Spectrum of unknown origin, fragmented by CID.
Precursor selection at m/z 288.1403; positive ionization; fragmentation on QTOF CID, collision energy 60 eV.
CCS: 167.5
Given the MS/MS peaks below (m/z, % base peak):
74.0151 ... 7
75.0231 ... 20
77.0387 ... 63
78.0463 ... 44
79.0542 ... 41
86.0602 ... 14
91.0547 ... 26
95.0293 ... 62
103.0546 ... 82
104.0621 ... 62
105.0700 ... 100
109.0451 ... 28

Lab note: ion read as [M+H]+, so M = 288.1403 - 1.0073 = 287.1330 Da.
Mass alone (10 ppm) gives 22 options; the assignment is C17H18FNO2, error +3.0 ppm, RDBE 9.
Major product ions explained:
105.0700 C8H9+, loss of C9H10FNO2
104.0621 C8H8+, loss of C9H11FNO2
103.0546 C8H7+, loss of C9H12FNO2
95.0293 C6H4F+, loss of C11H15NO2
77.0387 C6H5+, loss of C11H14FNO2; phenyl
Fragmentation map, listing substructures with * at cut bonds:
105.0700 *CCc1ccccc1
104.0621 *CCc1ccccc1
103.0546 *CCc1ccccc1
95.0293 *c1ccc(F)cc1
In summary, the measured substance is CC(Oc1ccc(F)cc1)C(=O)NCCc1ccccc1, of composition C17H18FNO2.
Isomers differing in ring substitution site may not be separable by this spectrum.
